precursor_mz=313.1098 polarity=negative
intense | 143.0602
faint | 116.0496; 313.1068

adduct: [M-H]-
neutral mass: 314.1168
candidate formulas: C19H14N4O (+1.0 ppm), C11H24ClN2O4P (+2.7 ppm), C10H23ClN4O3S (-2.7 ppm), C9H15FN10S (-4.8 ppm); 25 CHNOPSFCl formulas within 5 ppm
formula: C19H14N4O
class: Quinolines and derivatives
groups: urea, benzene ring, pyridine
name: 1,3-Di-6-quinolylurea
smiles: O=C(Nc1ccc2ncccc2c1)Nc1ccc2ncccc2c1
instrument: Orbitrap ID-X
collision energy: merged NCE 15/20/60
